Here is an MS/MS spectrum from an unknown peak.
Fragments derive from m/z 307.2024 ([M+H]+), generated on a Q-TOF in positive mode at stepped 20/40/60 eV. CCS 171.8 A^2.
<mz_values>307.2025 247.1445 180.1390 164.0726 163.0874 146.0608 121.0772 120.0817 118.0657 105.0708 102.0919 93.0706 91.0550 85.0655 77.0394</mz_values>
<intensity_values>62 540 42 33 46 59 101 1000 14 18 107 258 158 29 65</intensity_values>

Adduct [M+H]+ -> M = 307.2024 - 1.0073 = 306.1951 Da
There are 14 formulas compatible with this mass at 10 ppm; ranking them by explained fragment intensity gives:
C17H26N2O3 +2.6 ppm, 100%
C15H23FN6 -5.6 ppm, 71%
C10H23FN8O2 +7.6 ppm, 44%
The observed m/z 247.1445 matches C14H19N2O2+, which is contained in C17H26N2O3 and absent from C15H23FN6.
Looks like C17H26N2O3 is the answer: fragments fit, +2.6 ppm, RDBE 6.
How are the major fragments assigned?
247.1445 C14H19N2O2+, loss of C3H8O
163.0874 C9H11N2O+, loss of C8H16O2
146.0608 C9H8NO+, loss of C8H19NO2
121.0772 C7H9N2+, loss of C10H18O3
120.0817 C8H10N+, loss of C9H17NO3
102.0919 C5H12NO+, loss of C12H15NO2
93.0706 C7H9+, loss of C10H18N2O3
91.0550 C7H7+, loss of C10H20N2O3; benzyl/tropylium
77.0394 C6H5+, loss of C11H22N2O3; phenyl
Annotated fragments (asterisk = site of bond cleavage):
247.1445 *Cc1ccccc1CNC(=O)NC1(C)CCOC1
163.0874 *Cc1ccccc1CNC(=O)N*
146.0608 *Cc1ccccc1CNC(*)=O
120.0817 *Cc1ccccc1CN*
The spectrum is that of 3-(3-methyloxolan-3-yl)-1-({2-[(propan-2-yloxy)methyl]phenyl}methyl)urea, C17H26N2O3, SMILES CC(C)OCc1ccccc1CNC(=O)NC1(C)CCOC1.
